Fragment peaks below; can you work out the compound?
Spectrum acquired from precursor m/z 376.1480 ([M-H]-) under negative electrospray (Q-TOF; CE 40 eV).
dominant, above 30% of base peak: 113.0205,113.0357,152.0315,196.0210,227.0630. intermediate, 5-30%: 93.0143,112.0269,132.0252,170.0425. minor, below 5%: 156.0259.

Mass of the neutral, [M-H]- basis: 376.1480 + 1.0073 = 377.1553 Da
Formula: C19H21F2N3O3, +0.5 ppm, RDBE 10 (one of 92 candidates at 10 ppm).
Major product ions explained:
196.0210 C9H4F2NO2-, loss of C10H16N2O
170.0425 C8H6F2NO-, loss of C11H14N2O2
152.0315 C8H4F2N-, loss of C11H16N2O3
132.0252 C8H3FN-, loss of C11H17FN2O3
113.0357 C4H5N2O2-, loss of C15H15F2NO
113.0205 C6H3F2-, loss of C13H17N3O3
112.0269 C4H4N2O2-, loss of C15H16F2NO
93.0143 C6H2F-, loss of C13H18FN3O3
Fragmentation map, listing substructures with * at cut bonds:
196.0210 *C(=O)CNC(=O)c1cc(F)cc(F)c1
170.0425 *CNC(=O)c1cc(F)cc(F)c1
113.0357 *C(=O)NCC(=O)N(*)C
113.0205 *c1cc(F)cc(F)c1
The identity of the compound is O=C(NCC(=O)N(C)Cc1ncc(C)c(OC)c1C)c1cc(F)cc(F)c1, formula C19H21F2N3O3.
